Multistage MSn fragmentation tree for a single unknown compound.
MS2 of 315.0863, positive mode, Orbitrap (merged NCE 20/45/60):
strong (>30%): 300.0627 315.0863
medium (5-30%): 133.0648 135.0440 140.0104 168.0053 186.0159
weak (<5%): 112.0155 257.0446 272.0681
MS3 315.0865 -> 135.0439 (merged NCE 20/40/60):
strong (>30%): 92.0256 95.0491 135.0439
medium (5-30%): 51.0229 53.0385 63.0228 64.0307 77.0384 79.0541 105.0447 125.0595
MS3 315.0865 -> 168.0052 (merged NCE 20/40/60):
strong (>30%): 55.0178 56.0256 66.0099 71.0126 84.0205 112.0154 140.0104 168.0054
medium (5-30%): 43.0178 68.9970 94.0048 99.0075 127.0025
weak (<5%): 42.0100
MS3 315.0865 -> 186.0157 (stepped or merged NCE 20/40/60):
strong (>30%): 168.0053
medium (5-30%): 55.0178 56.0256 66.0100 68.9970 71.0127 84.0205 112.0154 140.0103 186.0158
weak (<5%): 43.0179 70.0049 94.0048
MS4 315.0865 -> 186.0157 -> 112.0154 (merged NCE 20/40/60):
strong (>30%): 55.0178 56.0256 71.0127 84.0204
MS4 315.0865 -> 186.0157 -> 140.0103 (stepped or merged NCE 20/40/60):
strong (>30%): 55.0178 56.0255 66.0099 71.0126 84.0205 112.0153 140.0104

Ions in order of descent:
C17H15O6+ -(C9H8O4)-> C8H7O2+
adduct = [M+H]+
formula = C17H14O6
np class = Shikimates and Phenylpropanoids > Flavonoids
smiles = COc1ccc(-c2cc(=O)c3c(O)c(OC)c(O)cc3o2)cc1
name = Pectolinarigenin
